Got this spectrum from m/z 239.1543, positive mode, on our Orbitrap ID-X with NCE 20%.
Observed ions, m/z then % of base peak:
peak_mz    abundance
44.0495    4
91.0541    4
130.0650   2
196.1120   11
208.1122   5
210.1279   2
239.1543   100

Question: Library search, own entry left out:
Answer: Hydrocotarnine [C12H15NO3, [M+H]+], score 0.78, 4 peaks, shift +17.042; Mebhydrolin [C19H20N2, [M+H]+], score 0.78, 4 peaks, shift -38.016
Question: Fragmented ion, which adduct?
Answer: [M+H]+
Question: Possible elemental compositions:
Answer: C16H18N2 (+0.1 ppm), C6H16F2N8 (+1.8 ppm), C8H22N4O2S (+2.8 ppm), C13H19FN2O (-4.7 ppm)
Question: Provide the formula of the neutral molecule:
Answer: C16H18N2
Question: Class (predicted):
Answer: 4-phenyltetrahydroisoquinolines
Question: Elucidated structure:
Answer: CN1Cc2c(N)cccc2C(c2ccccc2)C1
Question: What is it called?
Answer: Nomifensine
